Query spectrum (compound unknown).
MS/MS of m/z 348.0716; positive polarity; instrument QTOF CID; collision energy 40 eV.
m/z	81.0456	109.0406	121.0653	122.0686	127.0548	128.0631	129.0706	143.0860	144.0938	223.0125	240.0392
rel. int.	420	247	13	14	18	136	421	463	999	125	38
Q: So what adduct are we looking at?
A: [M+H]+
Q: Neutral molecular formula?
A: C16H18BrN3O
Q: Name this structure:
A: 1-[2-(4-bromo-3-methylphenyl)pyrrolidin-1-yl]-2-(1H-pyrazol-5-yl)ethan-1-one
Q: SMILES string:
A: Cc1cc(C2CCCN2C(=O)Cc2ccn[nH]2)ccc1Br
